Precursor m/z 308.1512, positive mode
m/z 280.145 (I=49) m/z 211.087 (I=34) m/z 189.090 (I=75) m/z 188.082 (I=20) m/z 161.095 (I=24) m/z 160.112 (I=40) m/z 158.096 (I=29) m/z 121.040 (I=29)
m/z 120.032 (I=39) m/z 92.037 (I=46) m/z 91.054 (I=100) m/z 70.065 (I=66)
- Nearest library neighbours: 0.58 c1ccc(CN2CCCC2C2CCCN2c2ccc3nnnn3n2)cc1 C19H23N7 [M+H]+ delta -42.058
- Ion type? [M+H]+
- Exact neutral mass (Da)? 307.1433
- So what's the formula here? C17H17N5O
- Translate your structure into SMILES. O=C(c1ccc2nnnn2c1)N1CCCC1Cc1ccccc1
- MS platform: Orbitrap ID-X
- Collision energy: NCE 20/30/60 merged
